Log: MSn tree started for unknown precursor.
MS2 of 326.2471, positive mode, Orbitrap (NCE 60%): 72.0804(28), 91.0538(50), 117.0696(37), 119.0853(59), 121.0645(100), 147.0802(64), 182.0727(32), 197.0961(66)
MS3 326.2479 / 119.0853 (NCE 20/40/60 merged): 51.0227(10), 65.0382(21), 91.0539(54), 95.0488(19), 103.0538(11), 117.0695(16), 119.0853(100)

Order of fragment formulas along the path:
C22H32NO+, minus C13H21NO gives C9H11+
adduct	[M+H]+
formula	C22H31NO
class	Benzenoids > Benzene and substituted derivatives > Diphenylmethanes
smiles	Cc1ccc(O)c(C(CCN(C(C)C)C(C)C)c2ccccc2)c1
name	tolterodine
